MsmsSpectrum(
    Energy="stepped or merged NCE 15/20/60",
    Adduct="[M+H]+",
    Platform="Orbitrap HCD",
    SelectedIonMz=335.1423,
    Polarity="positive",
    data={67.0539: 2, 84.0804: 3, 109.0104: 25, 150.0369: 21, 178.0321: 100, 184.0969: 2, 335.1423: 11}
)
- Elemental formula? C17H22N2O3S
- Connectivity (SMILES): CCOC(=O)C1CCN(C(=O)c2cc3sc(C)cc3n2C)CC1
